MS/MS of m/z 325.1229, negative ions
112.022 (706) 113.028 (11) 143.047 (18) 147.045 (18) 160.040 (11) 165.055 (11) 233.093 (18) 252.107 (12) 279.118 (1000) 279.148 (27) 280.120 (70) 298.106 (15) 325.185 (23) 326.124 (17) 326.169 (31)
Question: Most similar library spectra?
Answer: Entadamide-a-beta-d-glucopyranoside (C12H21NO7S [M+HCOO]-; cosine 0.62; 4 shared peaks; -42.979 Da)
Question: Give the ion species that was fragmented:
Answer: [M+HCOO]-
Question: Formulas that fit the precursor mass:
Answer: C14H20N2O2S (+0.5 ppm), C22H16 (-1.8 ppm), C11H18F2N2O4 (+4.4 ppm), C10H20N2O7 (-8.4 ppm); 25 CHNOPSFCl formulas within 10 ppm
Question: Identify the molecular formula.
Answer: C14H20N2O2S
Question: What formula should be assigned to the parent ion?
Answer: C15H21N2O4S-
Question: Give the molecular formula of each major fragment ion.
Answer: 279.118 C14H19N2O2S-, 112.022 C5H6NS-
Question: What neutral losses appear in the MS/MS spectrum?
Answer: CH2O2 (formic acid from the adduct) to 279.118
Question: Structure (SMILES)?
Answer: Cc1cscc1NC(=O)NC1(C2CCCCO2)CC1
Question: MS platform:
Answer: Bruker timsTOF Pro 2
Question: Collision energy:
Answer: stepped 20/40/60 eV
Question: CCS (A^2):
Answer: 181.4
